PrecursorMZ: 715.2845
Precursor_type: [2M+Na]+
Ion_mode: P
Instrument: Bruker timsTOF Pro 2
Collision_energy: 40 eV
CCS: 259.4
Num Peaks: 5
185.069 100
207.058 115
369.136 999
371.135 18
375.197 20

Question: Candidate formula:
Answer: C17H22N4O2S
Question: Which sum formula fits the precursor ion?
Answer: C34H44N8NaO4S2+
Question: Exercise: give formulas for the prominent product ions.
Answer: 369.136 C17H22N4NaO2S+
